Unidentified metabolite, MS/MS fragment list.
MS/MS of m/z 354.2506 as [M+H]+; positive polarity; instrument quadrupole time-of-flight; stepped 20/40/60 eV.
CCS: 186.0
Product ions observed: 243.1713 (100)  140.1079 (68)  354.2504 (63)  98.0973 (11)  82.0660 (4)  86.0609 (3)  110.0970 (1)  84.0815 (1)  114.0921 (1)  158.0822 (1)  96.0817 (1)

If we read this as [M+H]+, the neutral should be 354.2506 - 1.0073 = 353.2433 Da.
Accurate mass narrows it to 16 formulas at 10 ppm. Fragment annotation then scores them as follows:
C17H31N5O3 +1.8 ppm, 100%
C11H32N9O2P +4.7 ppm, 100%
C22H31N3O -9.6 ppm, 100%
Tie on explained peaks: C17H31N5O3 vs C22H31N3O. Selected C17H31N5O3 at +1.8 ppm, RDBE 5.
Subformula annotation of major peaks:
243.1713 C12H23N2O3+, loss of C5H9N3
140.1079 C8H14NO+, loss of C9H18N4O2
98.0973 C6H12N+, loss of C11H20N4O3
86.0609 C4H8NO+, loss of C13H24N4O2
82.0660 C5H8N+, loss of C12H24N4O3
Fragments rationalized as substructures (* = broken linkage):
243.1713 *CN1CC(COCC(=O)N(C)C)OC(C)(C)C1
140.1079 *CC1CN(C*)CC(C)(C)O1
86.0609 *CC(=O)N(C)C
Structure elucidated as CCn1c(C)nnc1CN1CC(COCC(=O)N(C)C)OC(C)(C)C1; its formula is C17H31N5O3.
